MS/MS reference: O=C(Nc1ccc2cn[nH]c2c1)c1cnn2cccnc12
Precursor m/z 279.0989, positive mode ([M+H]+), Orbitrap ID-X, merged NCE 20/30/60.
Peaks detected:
56.0492 4
82.0284 2
108.0553 5
109.0394 11
118.0397 7 C6H4N3+
134.0711 3 C7H8N3+
135.0552 3
136.0504 6
146.0349 100 C7H4N3O+
164.0455 94
178.0612 12
279.0993 25 C14H11N6O+
